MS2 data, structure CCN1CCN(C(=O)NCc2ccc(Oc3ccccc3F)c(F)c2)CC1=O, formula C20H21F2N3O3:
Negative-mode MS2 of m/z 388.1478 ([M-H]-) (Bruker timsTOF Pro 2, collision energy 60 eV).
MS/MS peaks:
111.0246 100 C6H4FO-
136.0197 63
137.0419 10
164.0149 46 C8H3FNO2-
165.0238 13
165.0351 25 C12H5O-
185.0416 10
205.0435 8
205.0489 23 C12H7F2O-
